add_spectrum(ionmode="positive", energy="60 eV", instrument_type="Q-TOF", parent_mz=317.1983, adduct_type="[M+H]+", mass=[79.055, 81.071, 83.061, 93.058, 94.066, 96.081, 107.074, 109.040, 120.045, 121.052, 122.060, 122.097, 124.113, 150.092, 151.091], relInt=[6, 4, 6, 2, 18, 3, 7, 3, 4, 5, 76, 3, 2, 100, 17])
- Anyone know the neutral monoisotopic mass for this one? 316.1899
- Give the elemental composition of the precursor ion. C17H25N4O2+
- Dominant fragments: 150.092 C9H12NO+, 122.060 C7H8NO+, 107.074 C7H9N+, 94.066 C6H8N+, 83.061 C4H7N2+
- Annotation, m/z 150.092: C9H12NO+
- The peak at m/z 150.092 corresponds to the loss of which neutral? C8H13N3O
- Elemental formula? C17H24N4O2
- How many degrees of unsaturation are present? 8
- Functional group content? amide, pyrazole
- Identify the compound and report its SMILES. CCn1c(C)cc(C(=O)NC2CCOC2c2ccnn2C)c1C
